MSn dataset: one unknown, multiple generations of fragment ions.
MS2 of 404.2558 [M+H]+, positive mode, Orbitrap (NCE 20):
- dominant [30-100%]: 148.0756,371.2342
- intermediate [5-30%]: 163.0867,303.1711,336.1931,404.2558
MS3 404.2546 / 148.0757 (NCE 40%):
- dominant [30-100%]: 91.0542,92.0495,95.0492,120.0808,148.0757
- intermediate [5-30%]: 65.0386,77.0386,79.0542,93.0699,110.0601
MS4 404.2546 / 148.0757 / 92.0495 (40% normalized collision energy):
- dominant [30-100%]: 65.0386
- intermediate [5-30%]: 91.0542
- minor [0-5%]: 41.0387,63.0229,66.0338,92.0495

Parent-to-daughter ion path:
C22H34N3O4+, minus C13H24N2O3 gives C9H10NO+, minus C3H4O gives C6H6N+
Question: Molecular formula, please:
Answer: C22H33N3O4
Question: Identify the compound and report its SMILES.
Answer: N(O)C(=O)CCc1ccc(CNC(C(=O)OC2CCCC2)C2CCCCC2)cn1
Question: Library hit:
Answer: HDAC-IN-3
